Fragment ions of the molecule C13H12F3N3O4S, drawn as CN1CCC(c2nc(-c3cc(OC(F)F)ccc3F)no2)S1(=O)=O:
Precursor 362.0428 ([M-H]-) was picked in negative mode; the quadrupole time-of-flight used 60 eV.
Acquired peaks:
{"peak_list": {"63.963": 38, "133.018": 14, "133.020": 25, "136.018": 26, "136.021": 100, "167.026": 48, "187.032": 90, "205.041": 46}}
CCS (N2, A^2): 179.0
